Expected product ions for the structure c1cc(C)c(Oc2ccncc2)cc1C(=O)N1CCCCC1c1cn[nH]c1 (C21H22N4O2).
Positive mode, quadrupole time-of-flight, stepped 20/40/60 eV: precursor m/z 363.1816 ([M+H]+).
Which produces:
156.082 = 3 (C11H10N+)
170.061 = 2 (C11H8NO+)
184.076 = 8 (C12H10NO+)
185.084 = 24
199.100 = 7
212.071 = 12 (C13H10NO2+)
214.087 = 3 (C13H12NO2+)
229.098 = 2 (C13H13N2O2+)
267.114 = 5 (C16H15N2O2+)
280.109 = 3
295.144 = 9 (C18H19N2O2+)
363.182 = 100 (C21H23N4O2+)
